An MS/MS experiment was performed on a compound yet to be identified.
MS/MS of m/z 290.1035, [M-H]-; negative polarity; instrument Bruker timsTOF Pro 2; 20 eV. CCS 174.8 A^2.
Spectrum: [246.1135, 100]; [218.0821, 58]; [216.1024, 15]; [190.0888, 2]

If [M-H]- is correct, the neutral compound is 290.1035 + 1.0073 = 291.1108 Da.
29 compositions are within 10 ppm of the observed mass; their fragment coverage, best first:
C15H17NO5 +0.4 ppm, 100%
C8H17N7O3S -2.0 ppm, 100%
C10H18ClN5O3 +3.3 ppm, 100%
C11H13N7O3 +9.6 ppm, 100%
Tie-break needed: C15H17NO5 = C11H13N7O3 on fragment coverage. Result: C15H17NO5 (+0.4 ppm, RDBE 8).
My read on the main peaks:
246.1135 C14H16NO3-, loss of carbon dioxide (CO2)
218.0821 C12H12NO3-, loss of C3H4O2
216.1024 C13H14NO2-, loss of C2H2O3
For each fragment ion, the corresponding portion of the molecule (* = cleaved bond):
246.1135 *C(NC(=O)C1CCCO1)c1ccc2c(c1)CCO2
Annotated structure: 2-(2,3-dihydro-1-benzofuran-5-yl)-2-[(oxolan-2-yl)formamido]acetic acid (C15H17NO5), O=C(NC(C(=O)O)c1ccc2c(c1)CCO2)C1CCCO1
